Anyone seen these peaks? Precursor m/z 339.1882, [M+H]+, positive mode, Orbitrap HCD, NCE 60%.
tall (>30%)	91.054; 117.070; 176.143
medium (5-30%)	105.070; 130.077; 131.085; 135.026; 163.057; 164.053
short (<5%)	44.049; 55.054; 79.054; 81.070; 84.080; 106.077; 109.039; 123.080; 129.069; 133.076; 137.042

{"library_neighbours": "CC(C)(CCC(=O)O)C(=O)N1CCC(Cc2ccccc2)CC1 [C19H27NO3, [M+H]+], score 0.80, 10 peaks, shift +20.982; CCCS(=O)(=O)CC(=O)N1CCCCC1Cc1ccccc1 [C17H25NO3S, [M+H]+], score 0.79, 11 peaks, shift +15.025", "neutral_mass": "338.1817", "formula": "C21H26N2S", "smiles": "Cc1cc(C)cc(NC(=S)N2CCC(Cc3ccccc3)CC2)c1"}
